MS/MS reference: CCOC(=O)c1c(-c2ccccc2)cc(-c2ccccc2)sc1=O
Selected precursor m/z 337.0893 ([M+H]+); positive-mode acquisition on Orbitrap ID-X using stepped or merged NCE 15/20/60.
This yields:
[121.0105, 14%]
[191.0854, 4%]
[202.0776, 12%]
[223.0576, 6%]
[230.0727, 8%]
[234.0497, 32%] C16H10S+
[235.0576, 5%] C16H11S+
[263.0525, 15%] C17H11OS+
[291.0475, 100%] C18H11O2S+
